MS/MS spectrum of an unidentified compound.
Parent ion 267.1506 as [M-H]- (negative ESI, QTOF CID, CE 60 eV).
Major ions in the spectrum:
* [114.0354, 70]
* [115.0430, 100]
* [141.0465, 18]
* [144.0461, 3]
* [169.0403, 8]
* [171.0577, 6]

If [M-H]- is correct, the neutral compound is 267.1506 + 1.0073 = 268.1579 Da.
Mass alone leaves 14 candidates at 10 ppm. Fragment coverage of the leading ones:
C17H20N2O +1.2 ppm, 100%
C7H18F2N8O +2.7 ppm, 87%
C14H21FN2O2 -3.1 ppm, 52%
C7H21FN8S -5.7 ppm, 86%
C10H17FN8 +6.9 ppm, 88%
Peak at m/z 171.0577: consistent with C10H7N2O- from C17H20N2O, impossible for C10H17FN8.
Best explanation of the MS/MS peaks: C17H20N2O (+1.2 ppm, RDBE 9).
Peak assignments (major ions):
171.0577 C10H7N2O-, loss of C7H12
169.0403 C10H5N2O-, loss of C7H14
141.0465 C9H5N2-, loss of C8H14O
115.0430 C8H5N-, loss of C9H14NO
114.0354 C8H4N-, loss of C9H15NO
Annotated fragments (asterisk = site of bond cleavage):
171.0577 *C(*)NC(=O)c1ccc2cc[nH]c2c1
169.0403 *C(*)NC(=O)c1ccc2cc[nH]c2c1
115.0430 *c1ccc2cc[nH]c2c1
114.0354 *c1ccc2cc[nH]c2c1
The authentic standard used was N-{spiro[2.5]octan-1-yl}-1H-indole-6-carboxamide, C17H20N2O, SMILES O=C(NC1CC12CCCCC2)c1ccc2cc[nH]c2c1.
